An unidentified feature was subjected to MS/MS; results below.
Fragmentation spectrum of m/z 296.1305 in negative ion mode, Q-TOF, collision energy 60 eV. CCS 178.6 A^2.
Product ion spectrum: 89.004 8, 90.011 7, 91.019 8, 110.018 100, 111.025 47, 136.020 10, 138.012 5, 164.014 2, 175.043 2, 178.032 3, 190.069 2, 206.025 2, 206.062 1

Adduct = [M-H]-
Formula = C15H20FNO4
Groups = ester; amide; phenol; methoxy; benzene ring; aryl fluoride
Smiles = CCC(C)CC(NC(=O)c1ccc(O)c(F)c1)C(=O)OC
